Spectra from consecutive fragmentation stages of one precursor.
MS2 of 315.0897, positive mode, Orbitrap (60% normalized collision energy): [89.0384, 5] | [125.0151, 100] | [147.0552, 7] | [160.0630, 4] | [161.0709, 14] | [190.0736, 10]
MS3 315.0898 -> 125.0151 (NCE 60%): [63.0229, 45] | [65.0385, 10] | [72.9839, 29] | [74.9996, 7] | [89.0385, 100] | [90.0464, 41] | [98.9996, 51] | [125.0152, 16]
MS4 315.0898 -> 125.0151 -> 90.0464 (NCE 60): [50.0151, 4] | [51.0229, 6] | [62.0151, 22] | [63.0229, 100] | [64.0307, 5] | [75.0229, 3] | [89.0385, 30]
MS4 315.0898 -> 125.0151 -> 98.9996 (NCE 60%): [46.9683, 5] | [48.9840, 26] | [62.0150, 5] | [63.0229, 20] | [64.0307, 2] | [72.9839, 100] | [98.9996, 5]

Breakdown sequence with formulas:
C17H16ClN2O2+ -(C10H10N2O2)-> C7H6Cl+ -(Cl)-> C7H6+
C17H16ClN2O2+ -(C10H10N2O2)-> C7H6Cl+ -(C2H2)-> C5H4Cl+
- Ion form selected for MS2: [M+H]+
- What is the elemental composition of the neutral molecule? C17H15ClN2O2
- Output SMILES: COc1cc(N)c2nc(OCc3cccc(Cl)c3)ccc2c1
